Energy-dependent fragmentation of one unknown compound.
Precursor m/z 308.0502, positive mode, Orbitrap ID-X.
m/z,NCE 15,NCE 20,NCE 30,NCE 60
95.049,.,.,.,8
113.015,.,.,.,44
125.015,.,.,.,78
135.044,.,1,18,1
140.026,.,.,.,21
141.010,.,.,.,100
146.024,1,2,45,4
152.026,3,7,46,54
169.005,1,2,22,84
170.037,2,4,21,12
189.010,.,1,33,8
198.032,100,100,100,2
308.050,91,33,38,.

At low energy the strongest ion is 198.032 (C9H9ClNO2+), but at high energy 141.010 (C7H6ClO+) outgrows it.
- What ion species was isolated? [M+H]+
- Fragment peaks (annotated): 198.032 C9H9ClNO2+; 189.010 C11H6ClO+; 170.037 C8H9ClNO+; 169.005 C8H6ClO2+; 152.026 C8H7ClN+; 146.024 C8H4NO2+; 141.010 C7H6ClO+; 140.026 C7H7ClN+
- Formula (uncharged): C15H14ClNO2S
- Class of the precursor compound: Organic acids and derivatives / Carboxylic acids and derivatives
- So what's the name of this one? clopidogrel carboxylic acid
- Suggested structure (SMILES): O=C(O)C(c1ccccc1Cl)N1CCc2sccc2C1
